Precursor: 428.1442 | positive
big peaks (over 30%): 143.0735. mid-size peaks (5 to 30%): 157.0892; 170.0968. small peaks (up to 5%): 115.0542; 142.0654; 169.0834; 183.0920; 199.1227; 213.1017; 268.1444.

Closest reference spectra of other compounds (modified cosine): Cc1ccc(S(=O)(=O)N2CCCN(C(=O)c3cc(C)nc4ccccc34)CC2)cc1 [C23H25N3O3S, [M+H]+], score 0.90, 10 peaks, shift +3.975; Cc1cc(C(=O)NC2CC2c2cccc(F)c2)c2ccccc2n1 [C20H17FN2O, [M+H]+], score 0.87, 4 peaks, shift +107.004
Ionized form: [M+H]+
Candidate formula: C22H22FN3O3S
State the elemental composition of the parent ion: C22H23FN3O3S+
Report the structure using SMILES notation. Fc1ccc(S(=O)(=O)N2CCCN(C(=O)c3cc(C)nc4ccccc34)CC2)cc1
Identity: 4-[4-(4-fluorobenzenesulfonyl)-1,4-diazepane-1-carbonyl]-2-methylquinoline
MS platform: Bruker timsTOF Pro 2
Which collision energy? 60 eV
Collision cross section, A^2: 197.2
